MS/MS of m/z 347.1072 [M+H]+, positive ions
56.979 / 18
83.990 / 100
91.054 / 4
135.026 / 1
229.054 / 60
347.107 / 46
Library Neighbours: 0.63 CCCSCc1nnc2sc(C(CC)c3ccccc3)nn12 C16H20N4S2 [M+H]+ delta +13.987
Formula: C18H14N6S
Smiles: c1ccc(Cc2nn3c(Cn4cnc5ccccc54)nnc3s2)cc1
Name: 1-[(6-benzyl[1,2,4]triazolo[3,4-b][1,3,4]thiadiazol-3-yl)methyl]-1H-benzimidazole
Instrument: Orbitrap ID-X, MSn scans merged into one pseudo-MS2
Collision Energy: NCE 20/30/40/60 merged
